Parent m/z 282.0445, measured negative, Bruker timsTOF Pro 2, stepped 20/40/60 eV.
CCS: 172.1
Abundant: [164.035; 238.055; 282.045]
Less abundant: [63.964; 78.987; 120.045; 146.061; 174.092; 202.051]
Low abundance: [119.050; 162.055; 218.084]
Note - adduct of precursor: [M-H]-. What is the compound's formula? C12H13NO5S. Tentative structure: O=C(O)c1cccc(C(=O)NC2CCS(=O)(=O)C2)c1.
